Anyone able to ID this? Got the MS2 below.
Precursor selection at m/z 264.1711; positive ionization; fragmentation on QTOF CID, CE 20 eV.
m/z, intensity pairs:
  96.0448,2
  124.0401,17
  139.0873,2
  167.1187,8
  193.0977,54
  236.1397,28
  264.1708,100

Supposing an [M+H]+ ion, M works out to 264.1711 - 1.0073 = 263.1638 Da.
Neutral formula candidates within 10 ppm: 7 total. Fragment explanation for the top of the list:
C7H21N9S -0.9 ppm, 80%
C14H21N3O2 +1.7 ppm, 100%
C9H22ClN7 +4.9 ppm, 89%
C7H18FN9O +7.6 ppm, 84%
No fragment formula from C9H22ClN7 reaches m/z 167.1187, yet C14H21N3O2 explains it as C9H15N2O+.
C14H21N3O2 (+1.7 ppm, RDBE 6) gives the best fit to the product ions.
Fragment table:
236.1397 C12H18N3O2+, loss of ethylene (C2H4)
193.0977 C10H13N2O2+, loss of pyrrolidine (C4H9N)
167.1187 C9H15N2O+, loss of C5H7NO
124.0401 C6H6NO2+, loss of C8H16N2
Everything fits O=C(c1oc(C)nc1C)N1CCC(N2CCCC2)C1, a C14H21N3O2 molecule.
